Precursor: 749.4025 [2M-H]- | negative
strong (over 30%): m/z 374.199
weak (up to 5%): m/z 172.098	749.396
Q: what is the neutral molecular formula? C21H29NO5. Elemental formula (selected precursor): C42H57N2O10-. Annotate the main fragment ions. 374.199 C21H28NO5-. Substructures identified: carboxylic acid; amide; methoxy; benzene ring. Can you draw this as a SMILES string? COc1ccc2c(c1)CCCC2CC(=O)N(CCC(=O)O)C1CCOCC1. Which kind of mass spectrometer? Bruker timsTOF Pro 2. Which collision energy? 20 eV. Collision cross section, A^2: 271.7.
